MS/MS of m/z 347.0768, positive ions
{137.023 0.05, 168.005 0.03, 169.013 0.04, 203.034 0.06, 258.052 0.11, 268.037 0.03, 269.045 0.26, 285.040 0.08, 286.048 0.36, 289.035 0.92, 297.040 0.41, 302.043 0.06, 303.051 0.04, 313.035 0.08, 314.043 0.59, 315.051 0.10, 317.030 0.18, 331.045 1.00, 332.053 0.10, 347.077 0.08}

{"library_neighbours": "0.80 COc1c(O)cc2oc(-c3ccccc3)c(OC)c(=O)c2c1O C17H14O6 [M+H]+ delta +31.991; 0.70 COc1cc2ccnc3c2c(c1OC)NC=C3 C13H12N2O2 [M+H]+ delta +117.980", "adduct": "[M+H]+", "formula": "C17H14O8", "fragments": "331.045 C16H11O8+, 314.043 C16H10O7+, 297.040 C16H9O6+, 289.035 C14H9O7+, 286.048 C15H10O6+", "class": "Flavonoids / O-methylated flavonoids", "np_class": "Shikimates and Phenylpropanoids > Flavonoids > Flavonols", "smiles": "COc1c(O)cc2oc(-c3ccc(O)c(O)c3)c(OC)c(=O)c2c1O", "name": "Axillarin", "main_family": "Asteraceae", "instrument": "Orbitrap ID-X", "collision_energy": "NCE 45%"}
